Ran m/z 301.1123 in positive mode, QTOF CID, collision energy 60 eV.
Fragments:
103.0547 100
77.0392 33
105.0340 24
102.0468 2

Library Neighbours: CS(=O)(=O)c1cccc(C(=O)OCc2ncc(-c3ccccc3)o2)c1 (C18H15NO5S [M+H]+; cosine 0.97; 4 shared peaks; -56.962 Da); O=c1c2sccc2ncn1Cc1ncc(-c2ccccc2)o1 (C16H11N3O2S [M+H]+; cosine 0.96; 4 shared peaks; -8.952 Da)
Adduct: [M+H]+
Neutral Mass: 300.1045
Candidate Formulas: C15H16N4OS (+1.8 ppm), C12H17FN4O2S (-2.0 ppm), C10H20O10 (-2.1 ppm), C20H13FN2 (-4.2 ppm), C9H19Cl2FN6 (+6.0 ppm); 42 CHNOPSFCl formulas within 10 ppm
Formula: C15H16N4OS
Fragments: 77.0392 C6H5+
Smiles: C(C)(C)c1nc(SCc2ncc(-c3ccccc3)o2)n[nH]1
